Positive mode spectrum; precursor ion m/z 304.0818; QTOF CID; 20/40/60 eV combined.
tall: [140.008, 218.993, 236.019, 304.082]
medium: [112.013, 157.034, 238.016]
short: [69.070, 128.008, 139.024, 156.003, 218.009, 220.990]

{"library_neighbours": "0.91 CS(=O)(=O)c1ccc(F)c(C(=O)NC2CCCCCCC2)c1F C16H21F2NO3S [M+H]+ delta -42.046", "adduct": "[M+H]+", "neutral_mass": "303.0741", "formula": "C13H15F2NO3S", "fragments": "236.019 C8H8F2NO3S+, 218.993 C8H5F2O3S+, 218.009 C8H6F2NO2S+, 140.008 C7H2F2O+, 112.013 C6H2F2+", "smiles": "CS(=O)(=O)c1ccc(F)c(C(=O)NC2CCCC2)c1F", "name": "N-cyclopentyl-2,6-difluoro-3-methanesulfonylbenzamide"}
